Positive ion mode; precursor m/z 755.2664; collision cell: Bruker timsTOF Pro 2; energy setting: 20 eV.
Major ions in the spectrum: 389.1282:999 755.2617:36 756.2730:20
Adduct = [2M+Na]+
Formula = C21H19FN2O3
